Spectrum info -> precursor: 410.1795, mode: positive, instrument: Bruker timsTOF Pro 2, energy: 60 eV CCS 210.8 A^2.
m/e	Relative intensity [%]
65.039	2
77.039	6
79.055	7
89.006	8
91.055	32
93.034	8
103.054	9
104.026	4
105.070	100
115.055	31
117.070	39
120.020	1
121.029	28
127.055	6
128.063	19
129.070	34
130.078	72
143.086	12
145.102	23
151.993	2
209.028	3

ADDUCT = [M+H]+
NEUTRAL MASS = 409.1712
FORMULA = C24H27NO3S
DIAGNOSTIC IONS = 91.055 = benzyl/tropylium
SMILES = Cc1ccccc1C1CC(N(C(=O)c2ccc(S(=O)(=O)C3CC3)cc2)C2CC2)C1
NAME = 4-(cyclopropanesulfonyl)-N-cyclopropyl-N-[3-(2-methylphenyl)cyclobutyl]benzamide
